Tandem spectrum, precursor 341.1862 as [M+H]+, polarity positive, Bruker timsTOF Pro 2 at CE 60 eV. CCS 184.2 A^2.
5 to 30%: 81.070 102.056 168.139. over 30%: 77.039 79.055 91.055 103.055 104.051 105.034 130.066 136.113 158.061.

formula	C20H24N2O3
smiles	COC(=O)C1CC2CCCCC2N1Cc1cc(-c2ccccc2)no1
